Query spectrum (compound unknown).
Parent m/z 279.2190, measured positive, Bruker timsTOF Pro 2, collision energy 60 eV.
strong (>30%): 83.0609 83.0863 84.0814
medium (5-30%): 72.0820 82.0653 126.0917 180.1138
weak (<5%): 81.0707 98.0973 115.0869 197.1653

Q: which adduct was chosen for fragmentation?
[M+H]+
Best-fit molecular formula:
C15H26N4O
Library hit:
2,2-dimethyl-N-[2-methyl-3-(2-methyl-1H-imidazol-1-yl)propyl]pyrrolidine-1-carboxamide
Deduced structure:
Cc1nccn1CC(C)CNC(=O)N1CCCC1(C)C
